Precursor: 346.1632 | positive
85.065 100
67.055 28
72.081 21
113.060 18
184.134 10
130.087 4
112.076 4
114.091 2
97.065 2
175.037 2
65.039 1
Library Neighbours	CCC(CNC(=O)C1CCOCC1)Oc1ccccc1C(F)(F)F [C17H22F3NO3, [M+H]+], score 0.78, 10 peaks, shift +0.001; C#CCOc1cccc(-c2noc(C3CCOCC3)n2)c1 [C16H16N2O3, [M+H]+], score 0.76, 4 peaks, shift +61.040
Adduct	[M+H]+
Candidate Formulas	C9H25Cl2N9O (0.0 ppm), C17H22F3NO3 (+2.2 ppm), C14H24ClN5O3 (-2.4 ppm), C15H24F5NS (+2.8 ppm), C15H22ClF2N5 (+7.9 ppm); 52 CHNOPSFCl formulas within 10 ppm
Formula	C17H22F3NO3
Rdbe	6
Groups	amide, benzene ring, trifluoromethyl
Smiles	CCC(CNC(=O)C1CCOCC1)Oc1cccc(C(F)(F)F)c1
Instrument	Bruker timsTOF Pro 2
Collision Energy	40 eV
Ccs	178.6
